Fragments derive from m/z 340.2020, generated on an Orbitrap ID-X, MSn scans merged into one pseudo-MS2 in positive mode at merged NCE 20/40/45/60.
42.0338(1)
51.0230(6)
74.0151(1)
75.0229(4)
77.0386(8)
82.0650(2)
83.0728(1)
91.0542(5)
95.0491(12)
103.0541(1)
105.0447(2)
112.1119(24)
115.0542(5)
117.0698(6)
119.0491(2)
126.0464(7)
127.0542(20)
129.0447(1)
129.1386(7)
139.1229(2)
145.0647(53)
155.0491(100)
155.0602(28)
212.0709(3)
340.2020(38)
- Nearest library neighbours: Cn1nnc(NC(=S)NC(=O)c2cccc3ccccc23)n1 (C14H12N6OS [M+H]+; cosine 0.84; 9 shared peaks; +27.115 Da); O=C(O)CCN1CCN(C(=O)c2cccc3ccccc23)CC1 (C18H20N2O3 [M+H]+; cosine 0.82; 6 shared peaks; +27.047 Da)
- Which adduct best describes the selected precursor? [M+H]+
- Best-fit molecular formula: C20H25N3O2
- Which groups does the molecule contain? amide; tertiary amine; benzene ring; piperidine
- Structural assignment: CN1CCC(CNC(=O)CNC(=O)c2ccc3ccccc3c2)CC1
